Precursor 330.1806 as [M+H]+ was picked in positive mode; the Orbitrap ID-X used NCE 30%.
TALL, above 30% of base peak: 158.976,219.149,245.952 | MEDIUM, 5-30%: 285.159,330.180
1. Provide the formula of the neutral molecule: C18H23N3O3
2. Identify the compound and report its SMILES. NCCCCCc1cccc2c1CN(C1CCC(=O)NC1=O)C2=O
3. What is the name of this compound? Lenalidomide-C5-NH2
